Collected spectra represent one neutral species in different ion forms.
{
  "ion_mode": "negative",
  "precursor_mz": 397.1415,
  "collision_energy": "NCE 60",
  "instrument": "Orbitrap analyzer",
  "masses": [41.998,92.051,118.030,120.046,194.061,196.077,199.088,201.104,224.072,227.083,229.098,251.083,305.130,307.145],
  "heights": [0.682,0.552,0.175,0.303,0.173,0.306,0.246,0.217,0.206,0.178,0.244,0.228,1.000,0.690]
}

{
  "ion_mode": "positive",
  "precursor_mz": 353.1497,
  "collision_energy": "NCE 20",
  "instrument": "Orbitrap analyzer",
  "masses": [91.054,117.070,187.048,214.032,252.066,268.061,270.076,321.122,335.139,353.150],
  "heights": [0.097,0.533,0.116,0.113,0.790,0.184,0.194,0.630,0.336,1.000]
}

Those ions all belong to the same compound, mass 352.1433 from 397.1415 as [M+HCOO]-, 352.1424 from 353.1497 as [M+H]+.
Elemental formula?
C20H20N2O4
Main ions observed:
from the [M+H]+ precursor, 335.139 C20H19N2O3+; 270.076 C15H12NO4+; 268.061 C15H10NO4+; 252.066 C15H10NO3+; 91.054 C7H7+
Give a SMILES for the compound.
O=C(O)c1cccc(C(=O)Nc2cccc(C(=O)N3CCCCC3)c2)c1
